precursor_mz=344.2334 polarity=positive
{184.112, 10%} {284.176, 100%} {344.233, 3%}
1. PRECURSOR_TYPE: [M+H-H2O]+
2. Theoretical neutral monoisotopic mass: 361.2365
3. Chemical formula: C20H31N3O3
4. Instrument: Orbitrap ID-X
5. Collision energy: 30% (normalized)
